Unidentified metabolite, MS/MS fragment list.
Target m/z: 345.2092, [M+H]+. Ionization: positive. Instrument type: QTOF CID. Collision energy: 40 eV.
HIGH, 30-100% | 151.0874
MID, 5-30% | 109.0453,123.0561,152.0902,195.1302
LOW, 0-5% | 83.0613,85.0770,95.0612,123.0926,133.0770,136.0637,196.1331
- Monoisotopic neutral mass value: 344.2012
- Determine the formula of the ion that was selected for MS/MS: C19H26FN4O+
- Which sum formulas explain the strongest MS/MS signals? 195.1302 C11H16FN2+; 151.0874 C8H11N2O+; 123.0561 C6H7N2O+; 109.0453 C7H6F+
- Can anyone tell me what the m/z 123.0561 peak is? C6H7N2O+
- From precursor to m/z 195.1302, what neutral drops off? C8H10N2O
- Any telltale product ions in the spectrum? 109.0453 = fluorobenzyl
- What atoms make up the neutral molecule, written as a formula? C19H25FN4O
- What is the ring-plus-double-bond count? 9
- Substructure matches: amide, tertiary amine, benzene ring, piperazine, pyrazole, aryl fluoride
- Please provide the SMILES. Cc1n[nH]c(C(C)C)c1C(=O)N1CCN(Cc2cccc(F)c2)CC1
